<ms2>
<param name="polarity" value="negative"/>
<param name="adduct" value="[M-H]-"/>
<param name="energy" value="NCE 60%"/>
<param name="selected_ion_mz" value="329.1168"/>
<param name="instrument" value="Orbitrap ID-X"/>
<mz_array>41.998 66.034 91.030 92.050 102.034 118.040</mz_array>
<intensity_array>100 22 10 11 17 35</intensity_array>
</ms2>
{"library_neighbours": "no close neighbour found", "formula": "C15H15FN6O2", "rdbe": "11", "groups": "amide; benzene ring; pyrrolidine", "smiles": "Cc1noc(C2CC(F)CN2C(=O)Cn2nnc3ccccc32)n1"}
